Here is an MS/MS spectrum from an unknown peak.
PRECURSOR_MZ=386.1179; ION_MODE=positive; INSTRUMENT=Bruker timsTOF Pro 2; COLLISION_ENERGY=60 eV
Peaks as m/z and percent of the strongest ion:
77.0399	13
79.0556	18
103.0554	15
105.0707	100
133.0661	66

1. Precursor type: [M+H]+
2. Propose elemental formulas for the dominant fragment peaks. 133.0661 C9H9O+, 105.0707 C8H9+, 103.0554 C8H7+, 79.0556 C6H7+, 77.0399 C6H5+
3. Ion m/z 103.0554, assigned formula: C8H7+
4. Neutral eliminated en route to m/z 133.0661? C10H11N3O3S
5. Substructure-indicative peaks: 77.0399 = phenyl
6. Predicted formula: C19H19N3O4S
7. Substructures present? ester; aniline nitrogen; benzene ring; pyrazole
8. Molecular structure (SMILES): Cc1ccc(S(=O)(=O)n2nc(OC(=O)c3cccc(C)c3C)cc2N)cc1
